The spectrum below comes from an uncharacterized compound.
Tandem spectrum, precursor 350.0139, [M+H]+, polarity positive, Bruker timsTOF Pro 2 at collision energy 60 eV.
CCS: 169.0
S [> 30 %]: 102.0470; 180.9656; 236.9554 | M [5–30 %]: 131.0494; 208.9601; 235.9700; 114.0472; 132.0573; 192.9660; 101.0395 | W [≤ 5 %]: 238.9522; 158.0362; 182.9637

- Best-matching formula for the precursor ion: C14H13BrN3O3+
- How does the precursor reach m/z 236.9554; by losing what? C4H7N3O
- Write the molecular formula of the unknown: C14H12BrN3O3
- Degrees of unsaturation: 10
- What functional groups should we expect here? amide; benzene ring; furan; aryl bromide
- Any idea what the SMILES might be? CCc1nonc1NC(=O)c1oc2ccc(Br)cc2c1C
- What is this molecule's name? 5-bromo-N-(4-ethyl-1,2,5-oxadiazol-3-yl)-3-methyl-1-benzofuran-2-carboxamide
